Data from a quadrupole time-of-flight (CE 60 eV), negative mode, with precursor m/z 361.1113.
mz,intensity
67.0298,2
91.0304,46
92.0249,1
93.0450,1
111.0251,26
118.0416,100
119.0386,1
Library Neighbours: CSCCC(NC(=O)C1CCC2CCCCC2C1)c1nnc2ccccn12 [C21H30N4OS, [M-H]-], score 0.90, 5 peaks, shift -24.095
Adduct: [M-H]-
Candidate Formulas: C20H15FN4O2 (+1.9 ppm), C17H19ClF4N2 (+3.6 ppm), C15H23F5S2 (+6.7 ppm), C12H22F3N2O5P (-9.0 ppm); 112 CHNOPSFCl formulas within 10 ppm
Formula: C20H15FN4O2
Rdbe: 15
Smiles: O=C(NCc1nnc2ccccn12)c1ccc(Oc2ccc(F)cc2)cc1
